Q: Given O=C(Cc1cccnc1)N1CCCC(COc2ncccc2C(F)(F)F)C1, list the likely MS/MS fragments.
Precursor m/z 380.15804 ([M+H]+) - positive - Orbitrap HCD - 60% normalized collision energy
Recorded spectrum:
High [>30%]: [98.09601 [C6H12N+] / 120.04396 [C7H6NO+]]
Mid [5-30%]: [44.04927 [C2H6N+] / 92.04904 [C6H6N+]]
Low [<5%]: [69.06943 [C5H9+] / 70.06473 [C4H8N+] / 81.06943 [C6H9+]]
